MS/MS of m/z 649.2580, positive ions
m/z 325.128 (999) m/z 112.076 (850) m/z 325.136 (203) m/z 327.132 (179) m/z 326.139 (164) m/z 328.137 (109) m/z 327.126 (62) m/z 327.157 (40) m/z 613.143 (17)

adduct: [2M+H]+
formula: C16H21ClN2O3
fragments: 112.076 C6H10NO+
groups: amide; lactam; benzene ring; aryl chloride
smiles: CC(C)Oc1ccc(NC(=O)C2CCCC(=O)N2C)c(Cl)c1
instrument: Bruker timsTOF Pro 2
collision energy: stepped 20/40/60 eV
ccs: 280.0
